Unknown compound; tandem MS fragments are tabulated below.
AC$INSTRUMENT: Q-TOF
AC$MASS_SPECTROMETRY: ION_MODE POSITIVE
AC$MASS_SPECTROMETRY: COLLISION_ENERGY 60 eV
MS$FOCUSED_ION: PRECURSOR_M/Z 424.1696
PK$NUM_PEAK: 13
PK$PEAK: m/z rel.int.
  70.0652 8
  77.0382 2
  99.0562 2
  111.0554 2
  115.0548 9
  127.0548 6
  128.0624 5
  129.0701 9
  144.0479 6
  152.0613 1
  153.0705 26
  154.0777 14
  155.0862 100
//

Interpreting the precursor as [M+H]+ gives M = 424.1696 - 1.0073, i.e. 423.1623 Da.
Of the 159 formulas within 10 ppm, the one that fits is C23H25N3O3S (+1.6 ppm, RDBE 13).
Formulas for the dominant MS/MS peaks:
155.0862 C12H11+, loss of C11H15N3O3S
154.0777 C12H10+, loss of C11H16N3O3S
153.0705 C12H9+, loss of C11H17N3O3S
129.0701 C10H9+, loss of C13H17N3O3S
70.0652 C4H8N+, loss of C19H18N2O3S
Proposed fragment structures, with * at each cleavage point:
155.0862 *C(C)c1cccc2ccccc12
154.0777 *C(C)c1cccc2ccccc12
153.0705 *C(C)c1cccc2ccccc12
129.0701 *c1cccc2ccccc12
Verdict: Cc1cc(NC(=O)CSCC(=O)N(C2CC2)C(C)c2cccc3ccccc23)no1 (formula C23H25N3O3S).
